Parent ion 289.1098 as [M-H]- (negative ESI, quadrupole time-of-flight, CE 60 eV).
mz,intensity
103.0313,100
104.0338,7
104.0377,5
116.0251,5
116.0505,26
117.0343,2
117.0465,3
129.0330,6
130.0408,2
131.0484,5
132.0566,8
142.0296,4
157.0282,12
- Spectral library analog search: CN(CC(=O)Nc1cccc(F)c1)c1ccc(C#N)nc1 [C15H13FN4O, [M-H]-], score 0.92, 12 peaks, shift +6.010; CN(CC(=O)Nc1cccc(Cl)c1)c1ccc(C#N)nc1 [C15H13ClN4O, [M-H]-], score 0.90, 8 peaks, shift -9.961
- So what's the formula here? C17H14N4O
- Give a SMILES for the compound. C#Cc1cccc(NC(=O)CN(C)c2ccc(C#N)nc2)c1
- Any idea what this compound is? 2-[(6-cyanopyridin-3-yl)(methyl)amino]-N-(3-ethynylphenyl)acetamide
